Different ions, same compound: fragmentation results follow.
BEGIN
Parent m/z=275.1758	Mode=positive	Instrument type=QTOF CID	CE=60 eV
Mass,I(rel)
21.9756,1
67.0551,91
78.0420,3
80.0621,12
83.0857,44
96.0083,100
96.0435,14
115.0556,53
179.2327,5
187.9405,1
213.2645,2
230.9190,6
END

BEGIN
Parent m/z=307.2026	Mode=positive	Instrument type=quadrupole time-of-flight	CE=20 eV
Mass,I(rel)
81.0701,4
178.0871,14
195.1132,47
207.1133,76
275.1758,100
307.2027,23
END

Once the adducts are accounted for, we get 306.1947 from 275.1758 as [M+H-CH3OH]+, 306.1953 from 307.2026 as [M+H]+.
Deduce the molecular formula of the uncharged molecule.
C17H26N2O3
Major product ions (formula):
from the [M+H]+ precursor, 275.1758 C16H23N2O2+; 207.1133 C11H15N2O2+; 195.1132 C10H15N2O2+; 178.0871 C10H12NO2+; 81.0701 C6H9+
Propose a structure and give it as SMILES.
C(=O)(c1coc(C2CCCCC2)n1)N1CCC(C)(OC)CC1
